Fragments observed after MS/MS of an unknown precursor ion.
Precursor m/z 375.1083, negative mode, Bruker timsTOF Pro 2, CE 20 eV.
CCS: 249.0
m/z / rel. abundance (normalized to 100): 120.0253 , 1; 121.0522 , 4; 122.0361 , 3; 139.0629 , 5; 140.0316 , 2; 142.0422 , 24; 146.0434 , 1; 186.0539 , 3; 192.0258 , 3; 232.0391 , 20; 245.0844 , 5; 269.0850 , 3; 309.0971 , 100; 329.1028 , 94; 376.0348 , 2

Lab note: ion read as [M+HCOO]-, so M = 375.1083 - 44.9982 = 330.1101 Da.
Entry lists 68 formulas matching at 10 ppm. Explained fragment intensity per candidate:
C16H20F2O3S -0.1 ppm, 99%
C12H11FN10O -0.1 ppm, 99%
C14H14F4N4O -0.8 ppm, 97%
C12H19N4O5P +2.4 ppm, 99%
C17H13F3N4 +2.6 ppm, 99%
Although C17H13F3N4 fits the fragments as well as C14H14F4N4O does, the formula is C14H14F4N4O (-0.8 ppm, RDBE 8).
Main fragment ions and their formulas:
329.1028 C14H13F4N4O-, loss of formic acid from the adduct (CH2O2)
309.0971 C14H12F3N4O-, loss of CH3FO2
269.0850 C14H10FN4O-, loss of CH5F3O2
245.0844 C12H10FN4O-, loss of C3H5F3O2
232.0391 C10H6F4NO-, loss of C5H9N3O2
139.0629 C5H7N4O-, loss of C10H8F4O2
121.0522 C5H5N4-, loss of C10H10F4O3
Annotation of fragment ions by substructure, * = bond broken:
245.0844 *C(NC(=O)Nc1cnn(C)c1)c1ccc(F)cc1
232.0391 *C(=O)NC(CC(F)(F)F)c1ccc(F)cc1
139.0629 *NC(=O)Nc1cnn(C)c1
Answer: 3-(1-methyl-1H-pyrazol-4-yl)-1-[3,3,3-trifluoro-1-(4-fluorophenyl)propyl]urea; C14H14F4N4O; n1(C)cc(NC(=O)NC(CC(F)(F)F)c2ccc(F)cc2)cn1
